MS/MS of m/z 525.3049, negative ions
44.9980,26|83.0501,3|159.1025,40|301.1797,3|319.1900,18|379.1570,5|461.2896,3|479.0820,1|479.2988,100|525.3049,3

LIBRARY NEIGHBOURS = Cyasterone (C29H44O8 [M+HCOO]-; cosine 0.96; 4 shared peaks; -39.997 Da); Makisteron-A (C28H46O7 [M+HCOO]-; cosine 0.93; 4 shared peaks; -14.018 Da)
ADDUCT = [M+HCOO]-
FORMULA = C27H44O7
FRAGMENTS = 479.2988 C27H43O7-, 461.2896 C27H41O6-, 319.1900 C19H27O4-, 159.1025 C8H15O3-
NEUTRAL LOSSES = CH2O2 (formic acid from the adduct) to 479.2988
CLASS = Bile acids, alcohols and derivatives
SMILES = CC(C)(O)CCC(O)C(C)(O)C1CCC2(O)C3=CC(=O)C4CC(O)C(O)CC4(C)C3CCC12C
NAME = 20-HYDROXYECDYSONE
REPORTED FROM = Rhaponticum carthamoides, Ajuga reptans and 97 more
INSTRUMENT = Orbitrap ID-X
COLLISION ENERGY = NCE 30%
